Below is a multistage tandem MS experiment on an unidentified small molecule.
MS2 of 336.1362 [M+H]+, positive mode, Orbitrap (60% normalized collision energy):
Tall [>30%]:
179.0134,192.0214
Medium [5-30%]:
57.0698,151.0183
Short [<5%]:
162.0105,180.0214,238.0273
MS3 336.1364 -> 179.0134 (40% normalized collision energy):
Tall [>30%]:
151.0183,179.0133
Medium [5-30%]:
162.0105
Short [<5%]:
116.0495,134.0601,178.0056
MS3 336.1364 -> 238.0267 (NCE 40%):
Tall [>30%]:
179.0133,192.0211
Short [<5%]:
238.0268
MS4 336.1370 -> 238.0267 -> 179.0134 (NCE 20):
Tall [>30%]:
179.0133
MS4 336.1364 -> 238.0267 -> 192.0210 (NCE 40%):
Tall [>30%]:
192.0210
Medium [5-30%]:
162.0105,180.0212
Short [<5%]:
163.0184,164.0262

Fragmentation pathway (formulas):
C18H23ClNO3+ -(C7H14)-> C11H9ClNO3+ -(C2H3O2)-> C9H6ClNO+
C18H23ClNO3+ -(C7H14)-> C11H9ClNO3+ -(CH2O2)-> C10H7ClNO+
{"formula": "C18H22ClNO3", "class": "Benzene and substituted derivatives / Phenoxyacetic acid derivatives", "smiles": "CCCCCC(C)OC(=O)COc1ccc(Cl)c2cccnc12", "name": "Cloquintocet-mexyl"}
